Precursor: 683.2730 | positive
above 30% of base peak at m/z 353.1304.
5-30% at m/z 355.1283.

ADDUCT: [2M+Na]+
NEUTRAL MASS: 330.1413
FORMULA: C15H23FN2O3S
PRECURSOR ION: C30H46F2N4NaO6S2+
FRAGMENTS: 353.1304 C15H23FN2NaO3S+
RDBE: 5
INSTRUMENT: Bruker timsTOF Pro 2
COLLISION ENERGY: 20 eV
CCS: 245.5
